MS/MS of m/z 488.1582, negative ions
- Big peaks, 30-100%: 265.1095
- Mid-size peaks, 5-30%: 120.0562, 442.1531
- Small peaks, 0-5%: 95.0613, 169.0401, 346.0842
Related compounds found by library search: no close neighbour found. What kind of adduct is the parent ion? [M+HCOO]-. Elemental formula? C24H21N5O4. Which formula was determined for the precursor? C25H22N5O6-. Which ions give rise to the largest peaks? 442.1531 C24H20N5O4-; 346.0842 C19H12N3O4-; 265.1095 C15H13N4O-; 169.0401 C10H5N2O-. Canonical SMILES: Cc1cc(C)n(-c2nc(-c3ccccc3)cc(=O)n2CC(=O)Nc2ccc3c(c2)OCO3)n1. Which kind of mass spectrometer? Orbitrap ID-X. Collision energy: stepped or merged NCE 15/20/60.
